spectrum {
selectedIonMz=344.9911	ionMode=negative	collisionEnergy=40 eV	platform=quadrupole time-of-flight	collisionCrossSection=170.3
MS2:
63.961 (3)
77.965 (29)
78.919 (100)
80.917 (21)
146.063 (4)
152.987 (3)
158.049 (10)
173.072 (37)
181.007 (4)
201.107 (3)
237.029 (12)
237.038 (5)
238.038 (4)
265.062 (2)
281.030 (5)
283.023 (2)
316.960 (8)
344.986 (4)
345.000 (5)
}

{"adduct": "[M-H]-", "neutral_losses": "C2H4 (ethylene) to 316.960", "formula": "C12H15BrN2O3S", "smiles": "C1CC(N(C)C(=O)c2ccc(Br)c(S(N)(=O)=O)c2)C1"}
